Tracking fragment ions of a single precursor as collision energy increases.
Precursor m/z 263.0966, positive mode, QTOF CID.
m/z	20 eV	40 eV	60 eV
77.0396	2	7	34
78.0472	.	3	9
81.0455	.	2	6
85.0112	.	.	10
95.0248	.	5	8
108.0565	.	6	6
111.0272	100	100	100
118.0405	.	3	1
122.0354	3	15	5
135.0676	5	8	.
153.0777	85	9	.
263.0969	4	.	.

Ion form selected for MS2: [M+H]+. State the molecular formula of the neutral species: C12H14N4OS. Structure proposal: CC(c1cccs1)N(C)C(=O)c1cncnc1N.
